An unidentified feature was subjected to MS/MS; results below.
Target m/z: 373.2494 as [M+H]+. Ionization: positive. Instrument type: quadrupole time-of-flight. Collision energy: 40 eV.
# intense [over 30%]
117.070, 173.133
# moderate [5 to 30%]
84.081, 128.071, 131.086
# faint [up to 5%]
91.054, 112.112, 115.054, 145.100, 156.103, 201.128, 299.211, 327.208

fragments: 173.133 C13H17+; 131.086 C10H11+; 128.071 C6H10NO2+; 117.070 C9H9+; 84.081 C5H10N+
diagnostic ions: 84.081 = tetrahydropyridinium (piperidine type)
formula: C22H32N2O3
rdbe: 8
groups: amide; carbamate; benzene ring; piperidine
smiles: CCOC(=O)N1CCC(NC(=O)C2(c3ccc(C(C)(C)C)cc3)CC2)CC1
